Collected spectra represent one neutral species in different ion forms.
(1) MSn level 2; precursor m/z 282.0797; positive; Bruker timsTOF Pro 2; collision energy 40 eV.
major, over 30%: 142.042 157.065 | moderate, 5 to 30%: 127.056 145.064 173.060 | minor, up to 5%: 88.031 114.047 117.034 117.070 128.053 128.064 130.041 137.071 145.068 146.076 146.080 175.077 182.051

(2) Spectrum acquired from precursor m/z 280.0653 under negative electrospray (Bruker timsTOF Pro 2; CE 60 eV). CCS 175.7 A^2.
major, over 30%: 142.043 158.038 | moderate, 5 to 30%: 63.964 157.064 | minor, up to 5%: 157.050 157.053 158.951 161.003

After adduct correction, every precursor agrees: 281.0724 from 282.0797 as [M+H]+, 281.0726 from 280.0653 as [M-H]-.
formula: C13H15NO4S
fragments: from the [M-H]- precursor, 157.064 C11H9O-; 142.043 C10H6O-; 63.964 O2S-
smiles: COc1ccc2cc(S(=O)(=O)NCCO)ccc2c1
